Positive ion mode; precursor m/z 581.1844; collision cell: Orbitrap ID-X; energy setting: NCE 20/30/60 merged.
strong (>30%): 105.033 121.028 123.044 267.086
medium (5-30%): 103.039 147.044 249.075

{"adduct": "[M+H]+", "formula": "C27H32O14", "smiles": "O=C(OCC1OC(Oc2ccc(O)cc2COC(=O)C2(O)C(O)CCC(O)C2O)C(O)C(O)C1O)c1ccccc1"}
